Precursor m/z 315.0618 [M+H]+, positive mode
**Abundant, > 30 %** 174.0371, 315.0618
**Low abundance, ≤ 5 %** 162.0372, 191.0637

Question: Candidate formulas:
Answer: C15H16ClFO2S (+0.5 ppm), C16H14N2OS2 (-0.7 ppm), C12H11FN2O7 (-1.6 ppm), C11H6F4N6O (+1.9 ppm), C24H7F (+4.3 ppm); 41 CHNOPSFCl formulas within 5 ppm
Question: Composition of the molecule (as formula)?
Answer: C16H14N2OS2
Question: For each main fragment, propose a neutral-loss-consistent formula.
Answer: 174.0371 C10H8NS+; 162.0372 C9H8NS+
Question: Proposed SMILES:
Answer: O=C(Cc1cccs1)NCc1cccnc1-c1ccsc1
Question: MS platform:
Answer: Orbitrap ID-X
Question: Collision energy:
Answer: NCE 20%
